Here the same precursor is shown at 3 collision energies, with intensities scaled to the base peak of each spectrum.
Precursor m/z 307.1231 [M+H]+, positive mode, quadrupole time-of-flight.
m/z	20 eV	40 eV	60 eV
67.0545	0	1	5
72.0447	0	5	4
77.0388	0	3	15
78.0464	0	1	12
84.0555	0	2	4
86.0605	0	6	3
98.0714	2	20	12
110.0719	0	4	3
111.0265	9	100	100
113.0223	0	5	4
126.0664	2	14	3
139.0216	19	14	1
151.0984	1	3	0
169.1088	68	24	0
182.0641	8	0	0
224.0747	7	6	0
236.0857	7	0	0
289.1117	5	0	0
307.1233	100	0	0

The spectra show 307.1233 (C14H19N4O2S+) as the strongest signal at low energy, with 111.0265 (C6H7S+) taking its place at high energy.
Peak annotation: 169.1088 C7H13N4O+; 139.0216 C7H7OS+; 126.0664 C5H8N3O+; 111.0265 C6H7S+; 98.0714 C4H8N3+
Deduce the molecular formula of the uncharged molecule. C14H18N4O2S
What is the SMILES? Cc1n[nH]c(C2CN(C(=O)Cc3ccc(C)s3)CCO2)n1
